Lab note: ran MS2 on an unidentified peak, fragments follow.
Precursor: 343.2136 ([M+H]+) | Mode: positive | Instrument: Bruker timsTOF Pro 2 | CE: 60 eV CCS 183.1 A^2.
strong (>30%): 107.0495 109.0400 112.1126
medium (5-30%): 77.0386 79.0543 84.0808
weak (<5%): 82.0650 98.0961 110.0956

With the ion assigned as [M+H]+, the free molecule has mass 343.2136 - 1.0073 = 342.2063.
We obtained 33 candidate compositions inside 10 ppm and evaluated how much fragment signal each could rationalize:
C12H26N10S +0.2 ppm, 100%
C19H26N4O2 +2.2 ppm, 100%
C14H27ClN8 +4.7 ppm, 100%
C14H24F2N8 -8.4 ppm, 100%
Peak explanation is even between C19H26N4O2 and C12H26N10S. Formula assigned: C19H26N4O2 (+2.2 ppm, RDBE 9).
Explained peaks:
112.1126 C7H14N+, loss of C12H13N3O2
109.0400 C5H5N2O+, loss of C14H22N2O
107.0495 C7H7O+, loss of C12H20N4O; hydroxybenzyl
98.0961 C6H12N+, loss of C13H15N3O2
84.0808 C5H10N+, loss of C14H17N3O2
79.0543 C6H7+, loss of C13H20N4O2
77.0386 C6H5+, loss of C13H22N4O2; phenyl
We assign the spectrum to N-[(1-ethylpyrrolidin-2-yl)methyl]-N-[(4-hydroxyphenyl)methyl]-5-methyl-1H-pyrazole-4-carboxamide, formula C19H26N4O2, SMILES CCN1CCCC1CN(Cc1ccc(O)cc1)C(=O)c1cn[nH]c1C.
